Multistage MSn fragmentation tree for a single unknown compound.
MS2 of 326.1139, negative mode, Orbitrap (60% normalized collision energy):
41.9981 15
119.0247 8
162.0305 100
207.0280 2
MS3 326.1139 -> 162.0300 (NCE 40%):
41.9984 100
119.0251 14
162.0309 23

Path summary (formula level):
C17H16N3O4- -(C10H12O2)-> C7H4N3O2-
adduct: [M-H]-
formula: C17H17N3O4
smiles: COc1ccc(CCn2c(=O)[nH]c3cccnc3c2=O)cc1OC
